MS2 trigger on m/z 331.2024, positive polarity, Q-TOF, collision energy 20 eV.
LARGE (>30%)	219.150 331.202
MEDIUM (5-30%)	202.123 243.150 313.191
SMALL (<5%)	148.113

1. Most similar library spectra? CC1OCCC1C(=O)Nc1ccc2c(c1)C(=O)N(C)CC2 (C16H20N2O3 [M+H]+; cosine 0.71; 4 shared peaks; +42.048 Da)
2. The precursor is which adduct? [M+H]+
3. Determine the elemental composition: C19H26N2O3
4. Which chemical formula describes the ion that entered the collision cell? C19H27N2O3+
5. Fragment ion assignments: 313.191 C19H25N2O2+, 243.150 C15H19N2O+, 219.150 C13H19N2O+, 202.123 C13H16NO+
6. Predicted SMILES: Cc1cc(C)c(N2CCC(NC(=O)CC3CCCO3)C2=O)c(C)c1
7. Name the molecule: N-[2-oxo-1-(2,4,6-trimethylphenyl)pyrrolidin-3-yl]-2-(oxolan-2-yl)acetamide
